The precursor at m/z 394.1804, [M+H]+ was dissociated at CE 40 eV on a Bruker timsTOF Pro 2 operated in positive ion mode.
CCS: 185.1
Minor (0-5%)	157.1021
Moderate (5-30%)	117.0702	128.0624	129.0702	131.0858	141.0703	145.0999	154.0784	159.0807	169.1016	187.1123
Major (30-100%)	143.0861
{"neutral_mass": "393.1722", "precursor_ion": "C19H28N3O4S+", "fragments": "187.1123 C13H15O+; 169.1016 C13H13+; 143.0861 C11H11+", "formula": "C19H27N3O4S", "rdbe": "8", "groups": "amide, sulfonamide, benzene ring, piperidine", "smiles": "NS(=O)(=O)N1CCC(C(=O)NC2c3ccccc3CC23CCOCC3)CC1", "name": "N-{1,3-dihydrospiro[indene-2,4'-oxan]-3-yl}-1-sulfamoylpiperidine-4-carboxamide"}
